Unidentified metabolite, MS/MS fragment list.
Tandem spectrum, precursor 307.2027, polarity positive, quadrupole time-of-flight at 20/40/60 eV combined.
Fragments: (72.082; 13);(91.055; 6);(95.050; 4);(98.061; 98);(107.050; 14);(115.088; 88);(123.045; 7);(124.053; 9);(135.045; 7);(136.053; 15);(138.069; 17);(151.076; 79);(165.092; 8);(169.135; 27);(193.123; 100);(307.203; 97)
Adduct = [M+H]+
Formula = C17H26N2O3
Groups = methoxy; urea; benzene ring; pyrrolidine
Smiles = COc1ccc(C(C)(C)CNC(=O)N2CCCC2)cc1OC
